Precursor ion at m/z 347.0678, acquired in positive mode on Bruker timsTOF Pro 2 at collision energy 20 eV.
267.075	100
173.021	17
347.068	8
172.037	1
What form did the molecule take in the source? [M+H]+. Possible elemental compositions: C14H13F3N2O3S (+1.8 ppm), C9H17ClF2N6S2 (-2.2 ppm), C12H24ClO3PS2 (+3.5 ppm); 127 CHNOPSFCl formulas within 10 ppm. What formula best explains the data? C14H13F3N2O3S. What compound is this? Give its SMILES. CS(=O)(=O)C1(c2noc(-c3ccc(F)c(C(F)F)c3)n2)CCC1.
